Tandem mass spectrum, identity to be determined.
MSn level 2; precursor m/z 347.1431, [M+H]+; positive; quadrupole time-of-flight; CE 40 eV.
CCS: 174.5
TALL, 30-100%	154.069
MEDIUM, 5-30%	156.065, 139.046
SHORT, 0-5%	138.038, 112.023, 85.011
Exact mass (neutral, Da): 346.1351
Formula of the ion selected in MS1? C18H23N2O3S+
Label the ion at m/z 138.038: C7H8NS+
Seeing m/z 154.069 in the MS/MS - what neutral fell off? C10H11NO3
Anyone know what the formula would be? C18H22N2O3S
Q: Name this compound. 4-[2-({1-[2-(propan-2-yl)-1,3-thiazol-4-yl]ethyl}carbamoyl)ethyl]benzoic acid
Identify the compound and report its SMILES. CC(C)c1nc(C(C)NC(=O)CCc2ccc(C(=O)O)cc2)cs1
